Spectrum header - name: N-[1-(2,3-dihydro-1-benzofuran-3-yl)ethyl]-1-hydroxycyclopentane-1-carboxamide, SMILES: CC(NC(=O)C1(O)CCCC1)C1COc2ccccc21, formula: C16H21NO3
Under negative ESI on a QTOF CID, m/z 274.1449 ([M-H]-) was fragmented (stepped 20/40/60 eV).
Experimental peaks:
274.146/1000(C16H20NO3-) 162.091/129(C10H12NO-) 145.066/397(C10H9O-) 133.065/272(C9H9O-) 128.071/693(C6H10NO2-) 121.066/192(C8H9O-) 119.050/951(C8H7O-) 117.034/71(C8H5O-) 106.044/52(C7H6O-) 93.033/41(C6H5O-) 83.050/212(C5H7O-) 81.034/45(C5H5O-)
Collision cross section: 167.1
